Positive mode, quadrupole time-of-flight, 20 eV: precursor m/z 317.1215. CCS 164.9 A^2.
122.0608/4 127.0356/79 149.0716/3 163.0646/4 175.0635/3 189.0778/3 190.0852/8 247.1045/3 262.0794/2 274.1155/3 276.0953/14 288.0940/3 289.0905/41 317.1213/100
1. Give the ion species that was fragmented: [M+H]+
2. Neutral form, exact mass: 316.1136
3. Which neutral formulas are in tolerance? C16H14F2N4O (+2.1 ppm), C9H17N8O3P (-6.0 ppm), C15H18F2O5 (+6.3 ppm), C11H23ClFN2O3P (+7.4 ppm), C15H24O3S2 (-7.8 ppm); 55 CHNOPSFCl formulas within 10 ppm
4. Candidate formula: C16H14F2N4O
5. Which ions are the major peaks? 289.0905 C14H11F2N4O+; 190.0852 C9H10N4O+; 127.0356 C7H5F2+
6. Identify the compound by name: N-cyclopropyl-N-[(2,6-difluorophenyl)methyl]-3-methyl-[1,2]oxazolo[5,4-d]pyrimidin-4-amine
7. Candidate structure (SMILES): Cc1noc2ncnc(N(Cc3c(F)cccc3F)C3CC3)c12
